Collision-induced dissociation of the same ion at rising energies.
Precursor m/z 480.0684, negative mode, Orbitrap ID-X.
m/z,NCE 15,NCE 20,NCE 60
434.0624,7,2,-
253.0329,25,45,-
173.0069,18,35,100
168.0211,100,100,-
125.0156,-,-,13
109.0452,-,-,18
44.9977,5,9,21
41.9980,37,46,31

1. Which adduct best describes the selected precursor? [M+HCOO]-
2. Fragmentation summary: 109.0452 C7H6F-, 41.9980 CNO-
3. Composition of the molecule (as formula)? C21H19ClFNO4S
4. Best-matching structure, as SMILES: Cc1cc(S(=O)(=O)C(CNC(=O)Cc2ccc(Cl)cc2)c2ccco2)ccc1F
5. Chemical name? 2-(4-chlorophenyl)-N-[2-(4-fluoro-3-methylbenzenesulfonyl)-2-(furan-2-yl)ethyl]acetamide
